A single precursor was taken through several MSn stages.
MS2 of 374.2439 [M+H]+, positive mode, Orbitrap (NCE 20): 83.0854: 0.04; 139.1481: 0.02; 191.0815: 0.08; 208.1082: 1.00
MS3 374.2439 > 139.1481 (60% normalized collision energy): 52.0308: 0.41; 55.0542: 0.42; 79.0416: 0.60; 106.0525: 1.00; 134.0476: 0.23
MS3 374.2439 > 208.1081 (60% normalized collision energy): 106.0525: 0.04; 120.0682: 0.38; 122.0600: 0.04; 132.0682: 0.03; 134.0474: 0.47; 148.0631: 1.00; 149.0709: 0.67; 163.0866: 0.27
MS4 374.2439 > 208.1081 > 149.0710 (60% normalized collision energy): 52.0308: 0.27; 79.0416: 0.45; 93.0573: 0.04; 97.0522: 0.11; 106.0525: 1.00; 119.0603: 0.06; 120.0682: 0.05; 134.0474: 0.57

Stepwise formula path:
C21H32N3O3+ -(C11H13N3O3)-> C10H19+
C21H32N3O3+ -(C11H18O)-> C10H14N3O2+ -(C2H5NO)-> C8H9N2O+
formula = C21H31N3O3
smiles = C1(C)CCC(C(C)C)C(C(=O)n2c(=O)n(CCN)c3cc(OC)ccc32)C1
